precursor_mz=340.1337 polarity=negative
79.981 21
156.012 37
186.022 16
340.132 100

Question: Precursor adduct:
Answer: [M-H]-
Question: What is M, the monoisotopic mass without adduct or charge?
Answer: 341.1409
Question: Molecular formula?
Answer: C15H23N3O4S
Question: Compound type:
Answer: Benzenesulfonamides
Question: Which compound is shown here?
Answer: Levosulpiride
Question: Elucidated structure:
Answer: CCN1CCCC1CNC(=O)c1cc(S(N)(=O)=O)ccc1OC
Question: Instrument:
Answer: Orbitrap ID-X
Question: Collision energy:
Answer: NCE 20
